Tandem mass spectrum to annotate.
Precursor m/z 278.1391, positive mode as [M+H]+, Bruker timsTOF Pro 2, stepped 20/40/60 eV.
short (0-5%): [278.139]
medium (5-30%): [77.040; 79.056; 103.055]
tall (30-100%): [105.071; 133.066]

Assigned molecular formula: C15H19NO4
Annotation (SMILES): Cc1ccc(C)c(C(=O)N2CCOC(CC(=O)O)C2)c1
